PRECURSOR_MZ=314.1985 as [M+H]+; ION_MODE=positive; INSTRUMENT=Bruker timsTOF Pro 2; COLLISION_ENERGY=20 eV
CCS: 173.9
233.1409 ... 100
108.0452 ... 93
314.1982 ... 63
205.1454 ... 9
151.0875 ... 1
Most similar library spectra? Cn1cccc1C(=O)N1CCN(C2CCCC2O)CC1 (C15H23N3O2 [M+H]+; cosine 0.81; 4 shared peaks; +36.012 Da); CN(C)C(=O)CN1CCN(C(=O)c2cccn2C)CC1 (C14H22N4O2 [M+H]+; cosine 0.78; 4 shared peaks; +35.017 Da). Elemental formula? C17H23N5O. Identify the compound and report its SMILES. Cn1cccc1C(=O)N1CCN(c2cc(C3(C)CC3)n[nH]2)CC1.
